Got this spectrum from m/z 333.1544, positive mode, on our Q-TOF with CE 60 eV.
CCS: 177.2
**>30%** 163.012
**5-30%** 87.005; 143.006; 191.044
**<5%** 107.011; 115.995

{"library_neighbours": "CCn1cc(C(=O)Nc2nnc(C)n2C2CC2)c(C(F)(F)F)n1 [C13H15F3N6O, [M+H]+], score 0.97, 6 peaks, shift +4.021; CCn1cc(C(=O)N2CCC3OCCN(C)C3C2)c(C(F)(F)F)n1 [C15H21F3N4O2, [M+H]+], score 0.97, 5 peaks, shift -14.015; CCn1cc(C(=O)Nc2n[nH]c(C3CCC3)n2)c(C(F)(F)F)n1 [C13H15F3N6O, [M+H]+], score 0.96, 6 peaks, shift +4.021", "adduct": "[M+H]+", "formula": "C14H19F3N4O2", "fragments": "191.044 C7H6F3N2O+, 163.012 C5H2F3N2O+", "smiles": "CCn1cc(C(=O)N2CC3OCCN(C)C3C2)c(C(F)(F)F)n1"}
